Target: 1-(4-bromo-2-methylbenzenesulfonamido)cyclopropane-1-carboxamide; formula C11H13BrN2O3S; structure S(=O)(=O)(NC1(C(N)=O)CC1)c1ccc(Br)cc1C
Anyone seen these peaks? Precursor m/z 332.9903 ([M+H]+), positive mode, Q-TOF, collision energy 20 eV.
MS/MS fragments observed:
mass/charge,Intensity (%),Ion
83.060,4,C4H7N2+
144.081,11,
145.089,15,
182.981,13,
209.051,10,C10H11NO2S+
222.999,7,
224.006,8,
287.969,100,C10H11BrNO2S+
CCS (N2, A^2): 190.1
